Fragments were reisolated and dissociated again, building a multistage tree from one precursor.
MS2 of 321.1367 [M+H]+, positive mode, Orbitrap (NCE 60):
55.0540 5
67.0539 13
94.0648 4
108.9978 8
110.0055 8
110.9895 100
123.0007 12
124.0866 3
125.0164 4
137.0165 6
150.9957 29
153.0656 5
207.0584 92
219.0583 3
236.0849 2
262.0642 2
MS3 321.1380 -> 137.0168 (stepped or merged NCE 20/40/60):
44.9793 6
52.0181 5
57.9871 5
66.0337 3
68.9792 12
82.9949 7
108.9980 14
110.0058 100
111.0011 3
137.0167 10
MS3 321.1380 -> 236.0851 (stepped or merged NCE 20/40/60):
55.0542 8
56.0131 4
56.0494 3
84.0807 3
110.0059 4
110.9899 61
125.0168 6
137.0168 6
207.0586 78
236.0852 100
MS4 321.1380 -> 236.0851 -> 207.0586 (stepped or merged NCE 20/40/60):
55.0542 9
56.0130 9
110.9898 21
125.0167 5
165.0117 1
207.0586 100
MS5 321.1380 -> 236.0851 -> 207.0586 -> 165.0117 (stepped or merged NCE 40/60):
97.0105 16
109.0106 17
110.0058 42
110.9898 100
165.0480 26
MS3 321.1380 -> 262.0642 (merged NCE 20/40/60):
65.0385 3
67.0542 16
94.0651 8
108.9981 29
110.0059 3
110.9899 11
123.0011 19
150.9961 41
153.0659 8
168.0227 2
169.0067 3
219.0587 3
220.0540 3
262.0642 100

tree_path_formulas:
C15H21N4O2S+ -(C9H16N2O2)-> C6H5N2S+
C15H21N4O2S+ -(C4H7NO)-> C11H14N3OS+ -(CH3N)-> C10H11N2OS+ -(C3H6)-> C7H5N2OS+
C15H21N4O2S+ -(C3H9N)-> C12H12N3O2S+
What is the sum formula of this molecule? C15H20N4O2S
Which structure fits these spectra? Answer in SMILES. CC(C)NC(=O)N1CCCC(c2nnc(-c3cccs3)o2)C1
